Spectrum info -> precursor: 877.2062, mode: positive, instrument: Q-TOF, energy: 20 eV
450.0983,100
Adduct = [2M+Na]+
Formula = C22H21NO6S
